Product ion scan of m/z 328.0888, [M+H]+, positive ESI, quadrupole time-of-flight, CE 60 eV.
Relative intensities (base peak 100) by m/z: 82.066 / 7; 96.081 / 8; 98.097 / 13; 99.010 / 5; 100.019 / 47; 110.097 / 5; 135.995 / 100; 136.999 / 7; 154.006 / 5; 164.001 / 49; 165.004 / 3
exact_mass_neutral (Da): 327.0808. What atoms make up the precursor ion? C14H19ClN3O2S+. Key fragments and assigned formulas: 135.995 C7H3ClN+; 100.019 C7H2N+; 98.097 C6H12N+. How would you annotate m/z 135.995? C7H3ClN+. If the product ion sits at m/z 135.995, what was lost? C7H16N2O2S. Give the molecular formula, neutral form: C14H18ClN3O2S. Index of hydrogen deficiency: 7. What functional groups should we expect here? primary amine, nitrile, sulfonamide, benzene ring, piperidine, aryl chloride. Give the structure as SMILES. CC1CCCN(S(=O)(=O)c2ccc(C#N)c(Cl)c2)C1CN. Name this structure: 4-{[2-(aminomethyl)-3-methylpiperidin-1-yl]sulfonyl}-2-chlorobenzonitrile.
